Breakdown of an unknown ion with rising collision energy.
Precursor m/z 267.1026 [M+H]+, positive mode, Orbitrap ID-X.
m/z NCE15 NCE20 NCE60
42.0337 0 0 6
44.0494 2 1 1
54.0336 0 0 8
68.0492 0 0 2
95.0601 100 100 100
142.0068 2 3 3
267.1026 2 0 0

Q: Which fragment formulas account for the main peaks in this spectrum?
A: 95.0601 C5H7N2+
Q: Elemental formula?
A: C10H14N6OS
Q: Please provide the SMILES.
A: Cc1nnc(NC(=O)N(C)Cc2cnn(C)c2)s1
